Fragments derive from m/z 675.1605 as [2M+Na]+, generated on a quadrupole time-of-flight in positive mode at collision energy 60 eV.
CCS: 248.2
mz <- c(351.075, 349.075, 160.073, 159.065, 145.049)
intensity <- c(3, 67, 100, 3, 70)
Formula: C13H15FN4O3S
Rdbe: 8
Smiles: COc1ccc(S(=O)(=O)N2c3ncnn3CCC2C)cc1F
